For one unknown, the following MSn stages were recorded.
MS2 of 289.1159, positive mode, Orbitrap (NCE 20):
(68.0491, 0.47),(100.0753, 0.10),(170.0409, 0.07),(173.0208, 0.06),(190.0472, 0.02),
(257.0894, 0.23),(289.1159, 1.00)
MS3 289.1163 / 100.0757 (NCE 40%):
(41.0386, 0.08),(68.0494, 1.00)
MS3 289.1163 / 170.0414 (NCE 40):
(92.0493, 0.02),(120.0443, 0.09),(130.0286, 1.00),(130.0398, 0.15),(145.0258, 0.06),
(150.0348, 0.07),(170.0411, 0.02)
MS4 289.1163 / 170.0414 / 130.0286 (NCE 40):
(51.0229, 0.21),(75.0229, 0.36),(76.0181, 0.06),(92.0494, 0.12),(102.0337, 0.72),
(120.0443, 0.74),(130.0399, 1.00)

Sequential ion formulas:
C13H16F3N2O2+, minus C8H6F3NO gives C5H10NO+
C13H16F3N2O2+, minus C5H10FNO gives C8H6F2NO+, minus F2H2 gives C8H4NO+
Adduct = [M+H]+
Formula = C13H15F3N2O2
Smiles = COC1CNCC1NC(=O)c1ccccc1C(F)(F)F
